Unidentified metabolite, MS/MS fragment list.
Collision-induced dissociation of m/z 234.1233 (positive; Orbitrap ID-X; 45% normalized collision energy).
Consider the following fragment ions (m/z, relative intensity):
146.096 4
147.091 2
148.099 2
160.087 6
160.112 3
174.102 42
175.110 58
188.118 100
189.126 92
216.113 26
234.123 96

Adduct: [M+H]+
Formula: C12H15N3O2
Smiles: Cc1nc2c(c(C)nn2C)c(C)c1CC(=O)O
